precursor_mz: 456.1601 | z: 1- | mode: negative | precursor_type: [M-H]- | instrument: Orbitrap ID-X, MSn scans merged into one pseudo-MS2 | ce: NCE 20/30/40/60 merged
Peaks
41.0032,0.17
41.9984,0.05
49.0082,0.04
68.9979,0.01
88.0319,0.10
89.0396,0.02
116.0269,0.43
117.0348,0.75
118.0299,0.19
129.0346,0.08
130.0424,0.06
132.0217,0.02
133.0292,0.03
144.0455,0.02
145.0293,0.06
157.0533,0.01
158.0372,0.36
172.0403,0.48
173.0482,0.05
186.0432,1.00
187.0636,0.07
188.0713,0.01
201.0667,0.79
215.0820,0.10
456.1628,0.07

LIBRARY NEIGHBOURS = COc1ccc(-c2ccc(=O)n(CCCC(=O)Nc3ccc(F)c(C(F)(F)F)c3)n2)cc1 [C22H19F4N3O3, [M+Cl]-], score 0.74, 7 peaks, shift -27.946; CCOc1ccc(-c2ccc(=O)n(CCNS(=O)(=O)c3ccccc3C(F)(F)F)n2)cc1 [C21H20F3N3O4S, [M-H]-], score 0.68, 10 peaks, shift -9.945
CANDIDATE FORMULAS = C18H26Cl2FN9 (+0.3 ppm), C23H27N3O5S (+0.5 ppm), C14H26F6N5O3P (-0.8 ppm), C16H24F5N7OS (-2.1 ppm); 113 CHNOPSFCl formulas within 5 ppm
FORMULA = C23H27N3O5S
PRECURSOR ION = C23H26N3O5S-
GROUPS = methoxy, sulfonamide, benzene ring
SMILES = COc1ccc(-c2ccc(=O)n(CCNS(=O)(=O)c3cc(C)c(OC)c(C)c3C)n2)cc1
